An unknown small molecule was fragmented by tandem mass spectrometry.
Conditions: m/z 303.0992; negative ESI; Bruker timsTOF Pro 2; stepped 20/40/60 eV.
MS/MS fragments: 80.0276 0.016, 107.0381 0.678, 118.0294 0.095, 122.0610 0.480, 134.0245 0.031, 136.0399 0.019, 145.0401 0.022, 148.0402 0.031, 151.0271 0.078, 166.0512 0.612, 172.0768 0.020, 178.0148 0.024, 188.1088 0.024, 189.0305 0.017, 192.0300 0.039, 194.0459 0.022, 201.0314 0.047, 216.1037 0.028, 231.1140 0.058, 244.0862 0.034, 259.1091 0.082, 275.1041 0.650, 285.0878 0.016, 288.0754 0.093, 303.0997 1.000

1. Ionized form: [M-H]-
2. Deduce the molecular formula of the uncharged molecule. C15H16N2O5
3. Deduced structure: COc1cc(NC(=O)c2ncoc2C(C)C)ccc1C(=O)O
4. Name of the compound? 2-methoxy-4-[5-(propan-2-yl)-1,3-oxazole-4-amido]benzoic acid
